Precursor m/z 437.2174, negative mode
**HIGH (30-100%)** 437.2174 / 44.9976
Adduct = [M+HCOO]-
Formula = C22H32O6
Np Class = Terpenoids > Diterpenoids
Groups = ester, lactone, alcohol
Smiles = CC(=O)OCC12CCC(C)C(C)(CCC3=CC(=O)OC3)C1CC(O)C=C2CO
Name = Blinin
Instrument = Orbitrap ID-X
Collision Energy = NCE 15
